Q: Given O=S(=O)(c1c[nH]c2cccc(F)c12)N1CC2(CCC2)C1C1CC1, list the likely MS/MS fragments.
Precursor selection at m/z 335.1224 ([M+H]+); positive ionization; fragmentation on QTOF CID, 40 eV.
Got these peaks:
peak	m/z (Th)	Rel. Int.
1	77.039	2
2	79.055	3
3	93.070	7
4	121.102	6
5	134.041	22
6	138.128	4
7	150.036	100
8	198.003	38
Collision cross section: 171.6
